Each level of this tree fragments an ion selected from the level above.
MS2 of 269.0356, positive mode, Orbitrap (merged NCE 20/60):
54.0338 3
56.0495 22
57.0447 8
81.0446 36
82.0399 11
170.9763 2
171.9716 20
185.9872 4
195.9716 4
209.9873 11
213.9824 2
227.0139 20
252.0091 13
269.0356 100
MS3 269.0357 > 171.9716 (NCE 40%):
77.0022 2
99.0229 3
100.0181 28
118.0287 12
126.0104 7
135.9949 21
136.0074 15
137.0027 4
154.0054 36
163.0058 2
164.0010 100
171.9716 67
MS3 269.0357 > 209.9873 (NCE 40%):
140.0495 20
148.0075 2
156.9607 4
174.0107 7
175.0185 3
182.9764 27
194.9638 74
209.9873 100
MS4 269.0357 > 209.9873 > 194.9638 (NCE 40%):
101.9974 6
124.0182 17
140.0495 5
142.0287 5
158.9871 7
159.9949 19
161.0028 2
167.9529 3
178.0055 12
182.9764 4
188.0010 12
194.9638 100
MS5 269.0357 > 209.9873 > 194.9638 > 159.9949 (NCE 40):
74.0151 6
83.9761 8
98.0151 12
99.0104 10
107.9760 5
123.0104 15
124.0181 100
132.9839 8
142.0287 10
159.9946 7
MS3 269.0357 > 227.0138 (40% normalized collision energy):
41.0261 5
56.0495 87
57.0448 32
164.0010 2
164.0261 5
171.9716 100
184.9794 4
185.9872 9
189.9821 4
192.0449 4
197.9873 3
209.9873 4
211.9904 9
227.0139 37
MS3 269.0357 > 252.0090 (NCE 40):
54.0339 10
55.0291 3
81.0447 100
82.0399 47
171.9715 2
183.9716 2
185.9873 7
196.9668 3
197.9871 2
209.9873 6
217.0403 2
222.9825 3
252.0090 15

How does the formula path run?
C11H11Cl2N4+ -(CH5N3)-> C10H6Cl2N+ -(CH3)-> C9H3Cl2N+ -(Cl)-> C9H3ClN+
C11H11Cl2N4+ -(CH2N2)-> C10H9Cl2N2+
C11H11Cl2N4+ -(H3N)-> C11H8Cl2N3+
Adduct	[M+H]+
Formula	C11H10Cl2N4
Class	Pyrimidines and pyrimidine derivatives
Smiles	CNc1cc(-c2cccc(Cl)c2Cl)nc(N)n1
